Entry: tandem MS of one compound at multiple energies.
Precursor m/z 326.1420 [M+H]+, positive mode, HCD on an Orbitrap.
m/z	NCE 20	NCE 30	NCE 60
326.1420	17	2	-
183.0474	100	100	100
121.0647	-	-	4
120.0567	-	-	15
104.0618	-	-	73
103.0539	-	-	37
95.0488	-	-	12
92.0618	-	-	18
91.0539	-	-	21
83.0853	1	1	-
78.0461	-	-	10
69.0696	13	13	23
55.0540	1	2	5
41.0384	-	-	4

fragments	183.0474 C9H11O2S+, 120.0567 C8H8O+, 104.0618 C8H8+, 103.0539 C8H7+, 95.0488 C6H7O+, 92.0618 C7H8+, 91.0539 C7H7+, 69.0696 C5H9+
formula	C16H23NO4S
smiles	Cc1ccc(CNC(=O)C2(C(C)C)COC2)cc1S(C)(=O)=O
